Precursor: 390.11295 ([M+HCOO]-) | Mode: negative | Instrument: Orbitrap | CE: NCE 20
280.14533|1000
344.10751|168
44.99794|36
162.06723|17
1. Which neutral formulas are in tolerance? C11H18F3N3O6 (-0.1 ppm), C17H19N3O3S (+0.1 ppm), C15H21FNO5P (+1.8 ppm), C17H17ClFN5 (-2.6 ppm); 36 CHNOPSFCl formulas within 5 ppm
2. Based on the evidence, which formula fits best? C17H19N3O3S
3. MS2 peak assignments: 344.10751 C17H18N3O3S-; 280.14533 C17H18N3O-
4. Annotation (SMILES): CC(C(=O)Nc1ccc2c(c1)N(C)S(=O)(=O)N2C)c1ccccc1
